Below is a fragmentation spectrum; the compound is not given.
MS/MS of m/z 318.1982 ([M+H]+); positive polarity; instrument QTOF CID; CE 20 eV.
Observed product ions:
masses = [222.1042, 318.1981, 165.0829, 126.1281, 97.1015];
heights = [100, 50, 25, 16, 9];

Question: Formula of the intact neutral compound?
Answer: C18H24FN3O
Question: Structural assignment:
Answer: CC1CCCCC1NCC(=O)N(C)Cc1cc(C#N)ccc1F
